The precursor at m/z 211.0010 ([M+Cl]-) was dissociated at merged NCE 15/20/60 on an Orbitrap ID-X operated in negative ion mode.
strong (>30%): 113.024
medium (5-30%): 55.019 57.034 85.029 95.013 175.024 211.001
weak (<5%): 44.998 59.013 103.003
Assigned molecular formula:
C6H8O6
Which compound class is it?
Organoheterocyclic compounds > Lactones > Gamma butyrolactones
Substance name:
D-Glucurono-3,6-lactone
Predicted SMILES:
OC(C=O)C1OC(=O)C(O)C1O
Reported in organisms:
Homo sapiens
